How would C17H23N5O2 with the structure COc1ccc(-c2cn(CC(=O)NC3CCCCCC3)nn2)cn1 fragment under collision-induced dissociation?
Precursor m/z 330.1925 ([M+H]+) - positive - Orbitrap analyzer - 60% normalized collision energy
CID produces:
Product m/z:
133.039 148.063 55.054 58.028 60.044 147.055 105.044 95.085 161.070 67.054 134.060 134.047 81.070 122.060 119.060 149.071
Intensity:
100 19 12 11 9 8 6 5 5 4 4 3 3 3 3 3
